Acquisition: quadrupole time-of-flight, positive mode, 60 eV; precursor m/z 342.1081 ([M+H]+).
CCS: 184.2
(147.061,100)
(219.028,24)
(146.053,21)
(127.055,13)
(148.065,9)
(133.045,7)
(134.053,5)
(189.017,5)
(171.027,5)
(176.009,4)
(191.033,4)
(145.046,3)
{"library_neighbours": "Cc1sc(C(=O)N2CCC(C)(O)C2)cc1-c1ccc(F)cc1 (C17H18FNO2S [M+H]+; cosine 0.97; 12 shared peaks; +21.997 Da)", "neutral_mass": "341.0998", "formula": "C18H16FN3OS", "smiles": "Cc1sc(C(=O)N(C)Cc2cnccn2)cc1-c1ccc(F)cc1"}
